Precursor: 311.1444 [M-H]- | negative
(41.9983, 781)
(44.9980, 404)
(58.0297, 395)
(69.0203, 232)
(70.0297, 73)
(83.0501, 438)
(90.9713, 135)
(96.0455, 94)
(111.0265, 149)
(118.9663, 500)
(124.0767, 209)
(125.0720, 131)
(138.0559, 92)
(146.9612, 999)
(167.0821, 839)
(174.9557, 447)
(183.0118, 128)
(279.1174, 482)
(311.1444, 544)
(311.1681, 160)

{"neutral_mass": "312.1508", "formula": "C15H24N2O3S", "precursor_ion": "C15H23N2O3S-", "neutral_losses": "CH4O (methanol) to 279.1174", "diagnostic_ions": "41.9983 = cyanate", "smiles": "n1oc(C)c(CCC(=O)NCC2(OC)CCSCC2)c1C", "name": "3-(3,5-Dimethyl-1,2-oxazol-4-yl)-N-[(4-methoxythian-4-yl)methyl]propanamide", "instrument": "Orbitrap ID-X, MSn scans merged into one pseudo-MS2", "collision_energy": "stepped or merged NCE 20/30/40/60"}
